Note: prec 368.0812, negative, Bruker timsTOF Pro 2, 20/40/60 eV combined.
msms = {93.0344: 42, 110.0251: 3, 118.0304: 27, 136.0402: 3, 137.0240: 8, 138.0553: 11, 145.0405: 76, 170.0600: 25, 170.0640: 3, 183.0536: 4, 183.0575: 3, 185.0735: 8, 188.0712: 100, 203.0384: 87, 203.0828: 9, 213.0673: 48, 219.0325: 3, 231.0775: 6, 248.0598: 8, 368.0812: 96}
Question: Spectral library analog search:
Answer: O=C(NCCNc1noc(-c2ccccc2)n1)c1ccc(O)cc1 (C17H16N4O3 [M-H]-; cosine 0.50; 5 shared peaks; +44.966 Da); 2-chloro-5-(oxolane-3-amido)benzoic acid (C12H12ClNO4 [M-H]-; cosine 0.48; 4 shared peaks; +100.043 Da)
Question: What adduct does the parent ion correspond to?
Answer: [M-H]-
Question: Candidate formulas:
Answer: C19H16ClN3O3 (+1.2 ppm), C11H19F4NO6S (+4.2 ppm), C11H23ClF2NO6P (-9.4 ppm), C15H20ClN5S2 (+9.8 ppm); 130 CHNOPSFCl formulas within 10 ppm
Question: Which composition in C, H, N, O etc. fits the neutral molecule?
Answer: C19H16ClN3O3
Question: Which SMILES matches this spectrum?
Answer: O=C(c1ccccc1O)N1CCCC1c1nc(-c2cccc(Cl)c2)no1
